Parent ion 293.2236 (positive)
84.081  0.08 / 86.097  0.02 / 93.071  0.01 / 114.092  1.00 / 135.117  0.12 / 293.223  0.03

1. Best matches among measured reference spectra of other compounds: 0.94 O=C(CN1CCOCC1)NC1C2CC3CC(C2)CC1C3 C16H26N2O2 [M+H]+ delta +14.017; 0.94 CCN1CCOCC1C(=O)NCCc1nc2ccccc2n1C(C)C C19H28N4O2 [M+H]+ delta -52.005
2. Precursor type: [M+H]+
3. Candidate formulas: C15H33O3P (-1.4 ppm), C17H28N2O2 (+4.3 ppm), C12H26F2N6 (-8.1 ppm); 10 CHNOPSFCl formulas within 10 ppm
4. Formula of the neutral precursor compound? C17H28N2O2
5. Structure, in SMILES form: C1OCCN(CC)C1C(=O)NC1C2CC3CC(C2)CC1C3
6. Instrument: Bruker timsTOF Pro 2
7. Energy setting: 40 eV
